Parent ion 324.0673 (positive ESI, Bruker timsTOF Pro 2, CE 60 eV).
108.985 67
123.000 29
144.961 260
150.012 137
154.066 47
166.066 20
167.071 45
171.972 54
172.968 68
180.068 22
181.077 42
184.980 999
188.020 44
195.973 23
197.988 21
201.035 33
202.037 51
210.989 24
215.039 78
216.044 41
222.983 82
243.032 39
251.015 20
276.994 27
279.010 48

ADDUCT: [M+H]+
FORMULA: C15H15Cl2N3O
FRAGMENTS: 279.010 C13H9Cl2N2O+, 222.983 C10H5Cl2N2+, 181.077 C12H9N2+, 144.961 C6H3Cl2+, 108.985 C6H2Cl+
SMILES: CCNC(=O)c1nn(-c2ccc(Cl)cc2Cl)c2c1CCC2
